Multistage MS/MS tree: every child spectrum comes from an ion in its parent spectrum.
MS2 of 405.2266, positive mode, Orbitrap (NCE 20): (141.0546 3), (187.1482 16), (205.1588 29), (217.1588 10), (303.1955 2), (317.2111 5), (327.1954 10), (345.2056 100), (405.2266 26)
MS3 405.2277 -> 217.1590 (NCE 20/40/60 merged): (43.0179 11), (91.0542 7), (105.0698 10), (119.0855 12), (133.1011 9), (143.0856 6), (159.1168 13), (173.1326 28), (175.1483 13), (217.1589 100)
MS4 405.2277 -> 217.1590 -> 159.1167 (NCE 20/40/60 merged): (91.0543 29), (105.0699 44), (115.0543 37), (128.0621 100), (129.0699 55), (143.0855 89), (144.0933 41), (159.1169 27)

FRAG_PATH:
C23H33O6+ -(C8H12O5)-> C15H21O+ -(C3H6O)-> C12H15+
Adduct: [M+H]+
Formula: C23H32O6
Class: Organoheterocyclic compounds / Naphthopyrans
Smiles: CC(=O)OC1CC(=O)C2(C)C3CC4=C(OC(C)CC4=O)OC3(C)CCC2C1(C)C
